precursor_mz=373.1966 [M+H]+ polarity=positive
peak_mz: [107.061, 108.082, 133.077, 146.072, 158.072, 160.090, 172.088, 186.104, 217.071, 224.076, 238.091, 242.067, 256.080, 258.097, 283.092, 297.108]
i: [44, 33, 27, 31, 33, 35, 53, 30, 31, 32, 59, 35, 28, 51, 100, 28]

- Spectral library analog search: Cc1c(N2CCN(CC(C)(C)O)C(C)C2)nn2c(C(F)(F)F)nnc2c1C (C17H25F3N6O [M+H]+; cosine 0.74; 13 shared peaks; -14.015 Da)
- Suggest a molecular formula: C16H23F3N6O
- Major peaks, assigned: 283.092 C11H10F3N6+; 258.097 C10H11F3N5+; 242.067 C9H7F3N5+
- Propose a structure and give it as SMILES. Cc1c(N2CCN(CC(C)(C)O)CC2)nn2c(C(F)(F)F)nnc2c1C
- Which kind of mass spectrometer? Bruker timsTOF Pro 2
- Which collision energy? 60 eV
- Collision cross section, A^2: 188.1
